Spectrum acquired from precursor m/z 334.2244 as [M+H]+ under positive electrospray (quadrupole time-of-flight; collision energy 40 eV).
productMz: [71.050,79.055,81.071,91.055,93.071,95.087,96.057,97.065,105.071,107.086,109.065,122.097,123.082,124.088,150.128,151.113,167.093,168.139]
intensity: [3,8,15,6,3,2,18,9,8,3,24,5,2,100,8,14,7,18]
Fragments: 168.139 C10H18NO+, 124.088 C6H10N3+, 109.065 C7H9O+
Formula: C17H27N5O2
Rdbe: 7
Smiles: CCn1nc(C)c(CNC(=O)N2CC3(CCC3)C2C2CCCO2)n1
Name: N-[(2-ethyl-5-methyl-2H-1,2,3-triazol-4-yl)methyl]-1-(oxolan-2-yl)-2-azaspiro[3.3]heptane-2-carboxamide
